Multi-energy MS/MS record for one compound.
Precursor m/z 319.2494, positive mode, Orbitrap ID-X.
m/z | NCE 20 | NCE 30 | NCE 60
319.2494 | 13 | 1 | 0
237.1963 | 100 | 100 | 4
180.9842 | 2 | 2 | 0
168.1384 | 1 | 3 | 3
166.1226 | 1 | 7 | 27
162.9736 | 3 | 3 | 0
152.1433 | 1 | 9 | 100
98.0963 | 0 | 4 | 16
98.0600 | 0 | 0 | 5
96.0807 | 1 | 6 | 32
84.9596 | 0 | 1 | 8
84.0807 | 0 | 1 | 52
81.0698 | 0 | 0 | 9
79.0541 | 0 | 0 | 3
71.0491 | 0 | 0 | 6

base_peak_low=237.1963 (C14H25N2O+); base_peak_high=152.1433 (C10H18N+)
Adduct: [M+H]+
Fragments: 237.1963 C14H25N2O+; 166.1226 C10H16NO+; 152.1433 C10H18N+; 98.0963 C6H12N+; 96.0807 C6H10N+; 84.0807 C5H10N+
Formula: C18H30N4O
Smiles: Cc1nccn1CCCC(=O)N1CCC(CN2CCCC2)CC1
